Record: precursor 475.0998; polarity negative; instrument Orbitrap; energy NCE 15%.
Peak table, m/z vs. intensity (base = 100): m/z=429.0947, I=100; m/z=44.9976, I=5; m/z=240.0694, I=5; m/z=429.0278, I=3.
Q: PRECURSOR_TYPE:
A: [M+HCOO]-
Q: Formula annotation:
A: C21H22N2O4S2
Q: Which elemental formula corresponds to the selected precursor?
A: C22H23N2O6S2-
Q: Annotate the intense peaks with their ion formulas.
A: 429.0947 C21H21N2O4S2-; 240.0694 C11H14NO3S-
Q: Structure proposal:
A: O=C(NCCc1ccc(S(=O)(=O)N2CCOCC2)cc1)c1cc2ccccc2s1
Q: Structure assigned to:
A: N-{2-[4-(morpholin-4-ylsulfonyl)phenyl]ethyl}-1-benzothiophene-2-carboxamide
